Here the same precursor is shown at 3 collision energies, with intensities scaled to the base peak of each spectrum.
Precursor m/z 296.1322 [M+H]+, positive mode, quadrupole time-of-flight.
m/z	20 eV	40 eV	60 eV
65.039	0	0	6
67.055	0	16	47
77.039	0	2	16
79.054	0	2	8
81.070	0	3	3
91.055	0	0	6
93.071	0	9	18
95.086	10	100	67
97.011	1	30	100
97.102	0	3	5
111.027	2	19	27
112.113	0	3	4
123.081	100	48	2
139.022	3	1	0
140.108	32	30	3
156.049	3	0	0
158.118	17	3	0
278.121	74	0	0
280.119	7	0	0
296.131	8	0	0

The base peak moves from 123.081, C8H11O+, at the lowest energy to 97.011, C5H5S+, at the highest.
fragments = 278.121 C15H20NO2S+, 158.118 C8H16NO2+, 140.108 C8H14NO+, 123.081 C8H11O+, 111.027 C6H7S+, 97.011 C5H5S+, 95.086 C7H11+, 93.071 C7H9+
formula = C15H21NO3S
smiles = O=C(CCc1ccsc1)NC1CCCCCC1C(=O)O
